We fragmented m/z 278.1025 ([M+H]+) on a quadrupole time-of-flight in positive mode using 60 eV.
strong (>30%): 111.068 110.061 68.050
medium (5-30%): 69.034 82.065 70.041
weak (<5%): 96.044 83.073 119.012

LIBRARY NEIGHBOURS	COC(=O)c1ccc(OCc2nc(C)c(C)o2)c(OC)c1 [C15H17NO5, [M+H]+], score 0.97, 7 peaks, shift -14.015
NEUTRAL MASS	277.0950
FORMULA	C14H15NO5
FRAGMENTS	111.068 C6H9NO+, 110.061 C6H8NO+, 82.065 C5H8N+, 68.050 C4H6N+
GROUPS	carboxylic acid, methoxy, benzene ring
SMILES	C(=O)(O)c1ccc(OCc2nc(C)c(C)o2)c(OC)c1
